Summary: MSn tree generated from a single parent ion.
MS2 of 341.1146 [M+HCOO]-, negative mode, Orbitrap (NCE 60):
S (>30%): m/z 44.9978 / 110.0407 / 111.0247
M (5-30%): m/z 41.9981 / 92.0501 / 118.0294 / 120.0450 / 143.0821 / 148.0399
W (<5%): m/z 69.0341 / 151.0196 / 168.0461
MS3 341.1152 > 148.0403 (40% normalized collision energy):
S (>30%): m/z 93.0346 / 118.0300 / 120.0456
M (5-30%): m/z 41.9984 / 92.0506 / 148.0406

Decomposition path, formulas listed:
C15H18FN2O6- -(C7H12FNO4)-> C8H6NO2-
formula: C14H17FN2O4
smiles: NC(=O)C1(O)CCN(C(=O)COc2ccccc2F)CC1
